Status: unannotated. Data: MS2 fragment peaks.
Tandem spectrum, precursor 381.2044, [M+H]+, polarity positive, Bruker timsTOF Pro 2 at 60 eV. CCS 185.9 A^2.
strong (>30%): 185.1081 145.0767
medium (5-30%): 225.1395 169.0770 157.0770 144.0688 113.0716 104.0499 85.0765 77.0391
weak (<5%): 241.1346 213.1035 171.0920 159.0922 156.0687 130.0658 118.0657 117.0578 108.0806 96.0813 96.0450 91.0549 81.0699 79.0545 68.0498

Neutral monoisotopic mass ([M+H]+): 381.2044 - 1.0073 = 380.1971 Da
Against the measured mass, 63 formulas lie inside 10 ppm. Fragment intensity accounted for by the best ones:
C17H25FN6O3 -0.2 ppm, 99%
C18H29N4O3P -1.6 ppm, 99%
C11H26FN10O2P +2.5 ppm, 98%
C20H24N6O2 +2.8 ppm, 99%
C17H28N6O2S -6.1 ppm, 99%
Result: C20H24N6O2 (+2.8 ppm, RDBE 12). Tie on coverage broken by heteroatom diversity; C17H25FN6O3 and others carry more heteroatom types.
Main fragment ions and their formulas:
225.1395 C15H17N2+, loss of C5H8N4O2
185.1081 C12H13N2+, loss of C8H12N4O2
169.0770 C11H9N2+, loss of C9H16N4O2
157.0770 C10H9N2+, loss of C10H16N4O2
145.0767 C9H9N2+, loss of C11H16N4O2
Matched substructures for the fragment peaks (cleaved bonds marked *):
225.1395 *C1CC(Cn2ccnc2-c2ccccc2)CC1*
169.0770 *C(*)Cn1ccnc1-c1ccccc1
157.0770 *Cn1ccnc1-c1ccccc1
145.0767 *n1ccnc1-c1ccccc1
The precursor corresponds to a C20H24N6O2 species with structure Cn1nncc1CC(=O)NC1CC(Cn2ccnc2-c2ccccc2)CC1O.
